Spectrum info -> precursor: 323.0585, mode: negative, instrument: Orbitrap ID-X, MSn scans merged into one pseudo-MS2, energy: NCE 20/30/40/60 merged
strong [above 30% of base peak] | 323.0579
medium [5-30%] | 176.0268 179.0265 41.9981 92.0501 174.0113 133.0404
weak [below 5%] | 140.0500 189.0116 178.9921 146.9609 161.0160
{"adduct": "[M-H]-", "formula": "C18H13ClN2O2", "smiles": "O=C1NN(c2ccccc2)C(=O)C1=CC=Cc1ccccc1Cl", "name": "CPYPP"}
